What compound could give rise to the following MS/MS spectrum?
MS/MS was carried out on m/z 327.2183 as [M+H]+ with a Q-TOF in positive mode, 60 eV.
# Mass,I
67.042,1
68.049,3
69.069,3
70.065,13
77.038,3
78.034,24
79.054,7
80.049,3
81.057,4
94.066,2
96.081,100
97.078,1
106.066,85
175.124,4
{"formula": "C19H26N4O", "groups": "tertiary amine; pyridine; pyrrolidine", "name": "dimethyl({[4-({1-[1-(pyridin-2-yl)ethyl]pyrrolidin-3-yl}oxy)pyridin-2-yl]methyl})amine", "smiles": "CC(c1ccccn1)N1CCC(Oc2ccnc(CN(C)C)c2)C1"}
